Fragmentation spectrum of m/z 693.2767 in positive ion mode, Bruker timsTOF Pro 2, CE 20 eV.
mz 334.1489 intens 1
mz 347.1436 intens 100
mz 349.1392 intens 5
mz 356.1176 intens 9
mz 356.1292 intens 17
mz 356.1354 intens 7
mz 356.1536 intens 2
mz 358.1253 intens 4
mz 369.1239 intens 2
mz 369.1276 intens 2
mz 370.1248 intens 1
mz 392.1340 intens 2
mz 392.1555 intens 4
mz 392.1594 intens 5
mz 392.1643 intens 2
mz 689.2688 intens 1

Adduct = [2M+H]+
Formula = C18H22N2O3S
